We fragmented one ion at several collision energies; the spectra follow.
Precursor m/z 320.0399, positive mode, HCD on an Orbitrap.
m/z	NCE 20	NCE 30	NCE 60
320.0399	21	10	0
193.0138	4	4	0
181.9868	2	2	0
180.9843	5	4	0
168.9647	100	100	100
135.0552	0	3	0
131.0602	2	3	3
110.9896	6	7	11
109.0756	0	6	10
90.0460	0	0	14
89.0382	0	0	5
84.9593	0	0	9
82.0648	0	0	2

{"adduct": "[M+H]+", "fragments": "168.9647 C7H6Br+; 90.0460 C7H6+", "formula": "C14H14BrN3O", "smiles": "Cc1ncnc(C(=O)NCc2ccc(Br)cc2)c1C"}
